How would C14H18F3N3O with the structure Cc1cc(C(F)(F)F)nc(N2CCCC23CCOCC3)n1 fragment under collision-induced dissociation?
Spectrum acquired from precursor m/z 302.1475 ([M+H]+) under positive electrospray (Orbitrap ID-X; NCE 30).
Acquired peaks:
55.0542 4,
79.0542 39,
81.0699 37,
91.0543 4,
95.0855 8,
105.0699 4,
107.0855 47,
125.0961 5,
178.0589 27,
190.0588 100,
272.1374 4,
284.1376 10,
302.1480 31
